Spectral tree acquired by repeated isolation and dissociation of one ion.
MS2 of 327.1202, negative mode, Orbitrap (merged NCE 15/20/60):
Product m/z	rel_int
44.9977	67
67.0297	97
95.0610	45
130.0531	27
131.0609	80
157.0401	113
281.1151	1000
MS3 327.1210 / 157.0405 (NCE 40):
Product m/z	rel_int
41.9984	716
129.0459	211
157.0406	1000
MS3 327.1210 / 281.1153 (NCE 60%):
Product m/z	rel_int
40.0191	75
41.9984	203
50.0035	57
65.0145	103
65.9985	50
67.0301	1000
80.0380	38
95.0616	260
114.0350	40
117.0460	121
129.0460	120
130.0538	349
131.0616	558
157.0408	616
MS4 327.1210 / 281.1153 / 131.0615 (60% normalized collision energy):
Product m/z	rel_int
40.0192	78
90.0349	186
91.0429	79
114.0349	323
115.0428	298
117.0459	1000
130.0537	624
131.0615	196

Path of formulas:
C15H15N6O3-, minus CH2O2 gives C14H13N6O-
1. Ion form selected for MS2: [M+HCOO]-
2. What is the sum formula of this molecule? C14H14N6O
3. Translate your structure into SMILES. CCn1cc(C(=O)Nc2ccc(-n3ccnn3)cc2)cn1
